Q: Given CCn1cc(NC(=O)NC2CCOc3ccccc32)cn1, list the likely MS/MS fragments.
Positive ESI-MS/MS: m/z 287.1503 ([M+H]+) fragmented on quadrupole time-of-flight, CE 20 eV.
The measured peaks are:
above 30% of base peak	133.065, 138.067, 287.151
5-30%	155.093
below 5%	105.070, 110.035, 112.087
CCS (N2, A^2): 172.2
